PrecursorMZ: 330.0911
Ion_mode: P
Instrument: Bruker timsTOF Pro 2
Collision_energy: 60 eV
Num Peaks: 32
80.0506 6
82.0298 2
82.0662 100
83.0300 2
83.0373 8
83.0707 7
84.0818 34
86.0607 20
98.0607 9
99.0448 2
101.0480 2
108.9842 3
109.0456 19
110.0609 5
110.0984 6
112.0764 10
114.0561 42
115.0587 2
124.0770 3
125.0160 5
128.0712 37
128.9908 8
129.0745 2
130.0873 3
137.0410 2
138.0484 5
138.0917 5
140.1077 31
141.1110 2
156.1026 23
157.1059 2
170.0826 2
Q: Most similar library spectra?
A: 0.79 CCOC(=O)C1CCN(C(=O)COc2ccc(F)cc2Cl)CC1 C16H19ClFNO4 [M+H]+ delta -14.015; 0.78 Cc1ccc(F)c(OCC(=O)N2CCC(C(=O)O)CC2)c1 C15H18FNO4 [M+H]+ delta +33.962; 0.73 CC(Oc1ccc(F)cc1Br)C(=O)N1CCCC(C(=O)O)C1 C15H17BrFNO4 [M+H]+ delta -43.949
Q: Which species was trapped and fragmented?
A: [M+H]+
Q: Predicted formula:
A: C15H17ClFNO4
Q: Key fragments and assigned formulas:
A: 156.1026 C8H14NO2+, 140.1077 C8H14NO+, 128.0712 C6H10NO2+, 114.0561 C5H8NO2+, 109.0456 C7H6F+, 86.0607 C4H8NO+, 84.0818 C5H10N+, 82.0662 C5H8N+
Q: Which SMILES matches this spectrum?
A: CC(Oc1ccc(F)cc1Cl)C(=O)N1CCC(C(=O)O)CC1
